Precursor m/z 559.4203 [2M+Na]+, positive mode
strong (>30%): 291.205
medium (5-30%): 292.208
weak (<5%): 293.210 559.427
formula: C15H28N2O2
precursor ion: C30H56N4NaO4+
instrument: Bruker timsTOF Pro 2
collision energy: stepped 20/40/60 eV
ccs: 253.2
